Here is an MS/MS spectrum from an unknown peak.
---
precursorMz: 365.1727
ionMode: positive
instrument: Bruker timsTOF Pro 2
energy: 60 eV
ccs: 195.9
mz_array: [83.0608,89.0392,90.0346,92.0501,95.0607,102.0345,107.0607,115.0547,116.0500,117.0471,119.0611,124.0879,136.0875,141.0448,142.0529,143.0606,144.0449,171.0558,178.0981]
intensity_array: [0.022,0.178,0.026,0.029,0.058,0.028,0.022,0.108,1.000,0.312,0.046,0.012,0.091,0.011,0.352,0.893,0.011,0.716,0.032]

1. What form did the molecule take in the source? [M+H]+
2. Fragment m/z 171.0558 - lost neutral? C9H14N4O
3. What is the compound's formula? C19H20N6O2
4. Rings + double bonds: 13
5. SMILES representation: Cn1nccc1C1NC(=O)CCC1NC(=O)c1ccc(-n2cccn2)cc1
6. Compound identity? N-[(2R,3R)-2-(1-methyl-1H-pyrazol-5-yl)-6-oxopiperidin-3-yl]-4-(1H-pyrazol-1-yl)benzamide
